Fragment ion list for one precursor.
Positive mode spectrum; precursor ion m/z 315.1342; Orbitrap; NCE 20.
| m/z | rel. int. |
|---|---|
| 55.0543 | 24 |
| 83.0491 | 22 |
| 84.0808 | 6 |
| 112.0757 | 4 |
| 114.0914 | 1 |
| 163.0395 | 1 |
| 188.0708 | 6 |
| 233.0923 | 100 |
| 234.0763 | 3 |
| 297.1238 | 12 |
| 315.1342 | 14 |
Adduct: [M+H]+
Formula: C17H18N2O4
Smiles: O=C(NCc1cc(-c2ccc3c(c2)OCCO3)on1)C1CCC1
